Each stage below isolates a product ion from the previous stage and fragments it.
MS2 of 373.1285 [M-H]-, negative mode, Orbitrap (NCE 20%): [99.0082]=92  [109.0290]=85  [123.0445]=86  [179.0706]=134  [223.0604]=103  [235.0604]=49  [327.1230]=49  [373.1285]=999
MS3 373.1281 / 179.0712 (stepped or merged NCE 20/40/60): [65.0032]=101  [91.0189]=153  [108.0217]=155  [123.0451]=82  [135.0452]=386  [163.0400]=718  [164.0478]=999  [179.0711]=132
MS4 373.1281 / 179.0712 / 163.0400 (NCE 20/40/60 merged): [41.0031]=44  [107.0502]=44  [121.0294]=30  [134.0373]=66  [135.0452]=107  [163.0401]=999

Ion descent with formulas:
C20H21O7-, minus C10H10O4 gives C10H11O3-, minus CH4 gives C9H7O3-
Q: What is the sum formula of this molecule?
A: C20H22O7
Q: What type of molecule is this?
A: Lignans, neolignans and related compounds > Furanoid lignans > Tetrahydrofuran lignans
Q: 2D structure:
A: COc1cc(CC2COC(=O)C2(O)Cc2ccc(O)c(OC)c2)ccc1O
Q: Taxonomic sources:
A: Wikstroemia indica, Trachelospermum axillare, Bupleurum salicifolium, Trachelospermum asiaticum, among others
